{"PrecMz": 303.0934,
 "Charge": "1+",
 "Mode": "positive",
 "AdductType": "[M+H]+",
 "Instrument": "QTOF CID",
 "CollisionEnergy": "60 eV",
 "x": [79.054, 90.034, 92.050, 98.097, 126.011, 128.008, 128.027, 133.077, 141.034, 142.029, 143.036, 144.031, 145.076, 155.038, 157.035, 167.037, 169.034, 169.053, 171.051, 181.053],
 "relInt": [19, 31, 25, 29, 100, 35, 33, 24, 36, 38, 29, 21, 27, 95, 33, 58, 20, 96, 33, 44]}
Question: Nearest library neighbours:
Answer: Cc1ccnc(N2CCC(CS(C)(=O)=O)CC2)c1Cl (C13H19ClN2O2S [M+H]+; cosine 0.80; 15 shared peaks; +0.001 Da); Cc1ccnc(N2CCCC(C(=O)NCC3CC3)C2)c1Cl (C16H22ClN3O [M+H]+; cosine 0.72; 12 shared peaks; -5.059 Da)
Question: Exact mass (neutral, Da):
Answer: 302.0856
Question: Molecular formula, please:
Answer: C13H19ClN2O2S
Question: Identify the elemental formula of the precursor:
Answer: C13H20ClN2O2S+
Question: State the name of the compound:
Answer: 3-chloro-2-[3-(methanesulfonylmethyl)piperidin-1-yl]-4-methylpyridine
Question: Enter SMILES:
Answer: Cc1ccnc(N2CCCC(CS(C)(=O)=O)C2)c1Cl
